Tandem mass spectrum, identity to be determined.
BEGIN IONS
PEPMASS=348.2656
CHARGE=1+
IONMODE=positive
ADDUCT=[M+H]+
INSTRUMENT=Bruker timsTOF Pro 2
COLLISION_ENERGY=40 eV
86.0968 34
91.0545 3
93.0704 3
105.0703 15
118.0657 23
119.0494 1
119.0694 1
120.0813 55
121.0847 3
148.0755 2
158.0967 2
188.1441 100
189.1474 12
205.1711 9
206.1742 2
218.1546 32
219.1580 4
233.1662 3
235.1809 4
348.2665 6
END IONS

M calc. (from [M+H]+): 348.2656 - 1.0073 = 347.2583 Da
Got 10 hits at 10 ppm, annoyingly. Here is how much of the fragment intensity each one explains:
C20H33N3O2 +3.0 ppm, 98%
C15H34ClN7 +5.5 ppm, 22%
C15H31F2N7 -7.4 ppm, 24%
C13H30FN9O +7.5 ppm, 29%
C25H33N -8.6 ppm, 76%
Since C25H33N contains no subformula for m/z 218.1546, and C20H33N3O2 yields C14H20NO+, the latter is preferred.
We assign C20H33N3O2, which fits the MS/MS peaks best (+3.0 ppm; RDBE = 6).
Main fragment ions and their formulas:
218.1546 C14H20NO+, loss of C6H14N2O
188.1441 C13H18N+, loss of C7H16N2O2
120.0813 C8H10N+, loss of C12H24N2O2
118.0657 C8H8N+, loss of C12H26N2O2
86.0968 C5H12N+, loss of C15H22N2O2
For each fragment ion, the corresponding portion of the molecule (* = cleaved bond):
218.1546 *Cc1ccccc1CN1CC(C)OC(C)C1
120.0813 *Cc1ccccc1CN*
118.0657 *Cc1ccccc1CN*
86.0968 *C(N)C(C)(C)C
The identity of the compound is CC1CN(Cc2ccccc2CNC(=O)C(N)C(C)(C)C)CC(C)O1, formula C20H33N3O2.
